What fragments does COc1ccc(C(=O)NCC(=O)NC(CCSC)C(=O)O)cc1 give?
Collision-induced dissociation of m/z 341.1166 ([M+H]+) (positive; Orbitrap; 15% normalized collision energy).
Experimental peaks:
**BIG PEAKS (over 30%)** 192.0656 [C10H10NO3+] 135.0442 [C8H7O2+]
**MID-SIZE PEAKS (5 to 30%)** 150.0584 [C5H12NO2S+]
**SMALL PEAKS (up to 5%)** 104.0529 [C4H10NS+] 161.0744 [C6H13N2OS+] 164.0708 [C9H10NO2+]
